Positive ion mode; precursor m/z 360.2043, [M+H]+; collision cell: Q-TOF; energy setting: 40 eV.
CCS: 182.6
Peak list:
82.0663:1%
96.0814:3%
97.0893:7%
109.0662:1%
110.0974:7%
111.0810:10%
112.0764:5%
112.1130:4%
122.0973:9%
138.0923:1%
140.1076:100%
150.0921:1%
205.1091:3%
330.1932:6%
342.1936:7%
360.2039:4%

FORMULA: C18H25N5O3
FRAGMENTS: 342.1936 C18H24N5O2+, 140.1076 C8H14NO+, 122.0973 C8H12N+, 111.0810 C7H11O+, 97.0893 C6H11N+
SMILES: Cc1nc(C#N)c(N2CCN(C(=O)CN3CCCC4OCCC43)CC2)o1
